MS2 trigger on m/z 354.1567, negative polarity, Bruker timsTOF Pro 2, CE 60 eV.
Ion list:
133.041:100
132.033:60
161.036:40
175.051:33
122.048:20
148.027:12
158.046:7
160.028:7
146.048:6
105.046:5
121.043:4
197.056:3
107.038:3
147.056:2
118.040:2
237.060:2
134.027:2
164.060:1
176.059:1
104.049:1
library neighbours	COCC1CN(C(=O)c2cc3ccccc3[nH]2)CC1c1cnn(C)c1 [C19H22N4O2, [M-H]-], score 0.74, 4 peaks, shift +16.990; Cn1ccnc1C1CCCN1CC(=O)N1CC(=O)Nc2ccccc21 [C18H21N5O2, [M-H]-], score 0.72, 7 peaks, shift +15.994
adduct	[M-H]-
formula	C18H21N5O3
precursor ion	C18H20N5O3-
fragments	175.051 C9H7N2O2-, 161.036 C8H5N2O2-, 133.041 C7H5N2O-, 105.046 C6H5N2-
smiles	COc1ccc(NC(C)=O)c(NCc2cc(-c3cnn(C)c3C)no2)c1
